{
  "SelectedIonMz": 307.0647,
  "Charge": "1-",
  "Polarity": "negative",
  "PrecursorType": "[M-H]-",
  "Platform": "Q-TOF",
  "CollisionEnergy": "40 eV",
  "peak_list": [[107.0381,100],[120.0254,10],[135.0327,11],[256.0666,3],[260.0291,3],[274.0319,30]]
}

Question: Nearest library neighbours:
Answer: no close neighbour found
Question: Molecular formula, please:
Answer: C15H14ClFN2O2
Question: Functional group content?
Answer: amide; benzene ring; pyridine; aryl fluoride; aryl chloride
Question: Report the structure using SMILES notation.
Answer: Cc1cc(=O)c(C(=O)N(C)Cc2ccc(Cl)c(F)c2)c[nH]1
